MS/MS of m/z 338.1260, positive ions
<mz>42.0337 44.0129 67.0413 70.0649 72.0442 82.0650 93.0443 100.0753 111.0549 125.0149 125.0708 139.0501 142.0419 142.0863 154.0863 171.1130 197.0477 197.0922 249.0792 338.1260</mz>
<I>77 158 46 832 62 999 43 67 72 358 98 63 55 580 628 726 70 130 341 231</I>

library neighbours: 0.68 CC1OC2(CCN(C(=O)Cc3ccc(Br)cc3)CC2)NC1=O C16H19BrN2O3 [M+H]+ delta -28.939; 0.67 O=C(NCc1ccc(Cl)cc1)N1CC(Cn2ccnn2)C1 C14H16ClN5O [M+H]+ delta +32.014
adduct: [M+H]+
formula: C16H20ClN3O3
precursor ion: C16H21ClN3O3+
smiles: C1CC2(CCN1C(=O)NCc1ccccc1Cl)NC(=O)C(C)O2
instrument: Orbitrap ID-X
collision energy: stepped or merged NCE 15/20/30/60
